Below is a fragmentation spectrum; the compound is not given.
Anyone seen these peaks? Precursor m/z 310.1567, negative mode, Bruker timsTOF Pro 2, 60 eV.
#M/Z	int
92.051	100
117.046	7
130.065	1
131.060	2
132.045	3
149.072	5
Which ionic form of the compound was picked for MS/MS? [M-H]-. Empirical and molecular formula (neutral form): C18H21N3O2. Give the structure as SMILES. CNC(=O)c1ccc(NC(=O)CNc2cccc(C)c2C)cc1.
